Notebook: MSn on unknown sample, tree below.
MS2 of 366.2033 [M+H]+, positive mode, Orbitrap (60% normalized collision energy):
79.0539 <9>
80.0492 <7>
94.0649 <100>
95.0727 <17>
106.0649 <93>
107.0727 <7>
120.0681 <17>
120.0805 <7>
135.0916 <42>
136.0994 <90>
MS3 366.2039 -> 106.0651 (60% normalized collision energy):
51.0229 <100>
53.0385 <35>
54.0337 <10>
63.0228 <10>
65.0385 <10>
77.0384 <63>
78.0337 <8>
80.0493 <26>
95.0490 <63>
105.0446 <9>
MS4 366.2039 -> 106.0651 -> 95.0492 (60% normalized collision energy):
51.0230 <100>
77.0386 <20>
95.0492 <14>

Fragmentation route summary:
C19H24N7O+ -(C12H16N6O)-> C7H8N+
Q: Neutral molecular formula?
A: C19H23N7O
Q: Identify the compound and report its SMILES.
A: c1ccccc1CC(C(=O)NCc1cccc(N(C)C)n1)n1nnnc1C
